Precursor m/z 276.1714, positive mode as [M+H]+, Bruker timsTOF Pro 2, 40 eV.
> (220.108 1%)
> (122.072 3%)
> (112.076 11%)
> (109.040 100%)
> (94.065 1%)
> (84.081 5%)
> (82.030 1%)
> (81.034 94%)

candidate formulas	C8H21N9S (+0.2 ppm), C15H21N3O2 (+2.7 ppm), C10H22ClN7 (+5.8 ppm), C8H18FN9O (+8.3 ppm), C12H25N3O2S (-9.5 ppm); 9 CHNOPSFCl formulas within 10 ppm
formula	C15H21N3O2
precursor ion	C15H22N3O2+
fragments	112.076 C6H10NO+, 109.040 C5H5N2O+, 81.034 C5H5O+
smiles	Cc1c(C(=O)N(C)Cc2ccoc2)cnn1C(C)(C)C
